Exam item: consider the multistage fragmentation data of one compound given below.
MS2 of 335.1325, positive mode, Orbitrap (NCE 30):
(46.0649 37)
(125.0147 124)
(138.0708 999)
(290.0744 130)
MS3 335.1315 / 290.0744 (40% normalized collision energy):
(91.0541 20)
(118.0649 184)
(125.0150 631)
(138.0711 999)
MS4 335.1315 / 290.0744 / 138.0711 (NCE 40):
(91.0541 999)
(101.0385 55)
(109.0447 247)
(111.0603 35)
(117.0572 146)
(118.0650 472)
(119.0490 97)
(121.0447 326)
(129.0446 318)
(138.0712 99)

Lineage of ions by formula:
C18H21ClFN2O+, minus C2H7N gives C16H14ClFNO+, minus C8H5ClO gives C8H9FN+
Which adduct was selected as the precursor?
[M+H]+
Molecular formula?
C18H20ClFN2O
Annotation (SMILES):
CN(C)C(CNC(=O)Cc1ccc(Cl)cc1)c1ccc(F)cc1
